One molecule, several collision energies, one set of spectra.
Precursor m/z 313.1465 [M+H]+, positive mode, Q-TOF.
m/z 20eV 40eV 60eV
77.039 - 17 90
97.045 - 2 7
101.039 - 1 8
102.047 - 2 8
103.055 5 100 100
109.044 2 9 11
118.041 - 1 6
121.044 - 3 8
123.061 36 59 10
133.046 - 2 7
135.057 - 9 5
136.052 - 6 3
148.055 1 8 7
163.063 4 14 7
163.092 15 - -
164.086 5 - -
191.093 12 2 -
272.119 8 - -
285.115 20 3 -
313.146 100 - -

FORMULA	C17H17FN4O
SMILES	Cc1noc2ncnc(N(CCc3cccc(F)c3)C3CC3)c12
